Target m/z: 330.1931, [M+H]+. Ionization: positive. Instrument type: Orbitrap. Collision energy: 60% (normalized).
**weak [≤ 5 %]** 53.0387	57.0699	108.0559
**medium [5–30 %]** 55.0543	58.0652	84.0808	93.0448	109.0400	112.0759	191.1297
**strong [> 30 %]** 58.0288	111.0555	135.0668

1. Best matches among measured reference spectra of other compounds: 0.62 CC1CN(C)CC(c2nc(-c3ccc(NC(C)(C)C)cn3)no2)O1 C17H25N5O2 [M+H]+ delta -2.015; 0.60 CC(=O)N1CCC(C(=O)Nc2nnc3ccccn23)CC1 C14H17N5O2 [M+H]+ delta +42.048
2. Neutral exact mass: 329.1852
3. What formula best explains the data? C17H23N5O2
4. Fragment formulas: 191.1297 C10H15N4+, 135.0668 C6H7N4+, 112.0759 C6H10NO+, 93.0448 C5H5N2+, 84.0808 C5H10N+, 58.0652 C3H8N+, 58.0288 C2H4NO+, 55.0543 C4H7+
5. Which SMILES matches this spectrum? CNC(=O)C1(c2nc(-c3ccc(NC(C)(C)C)cn3)no2)CCC1
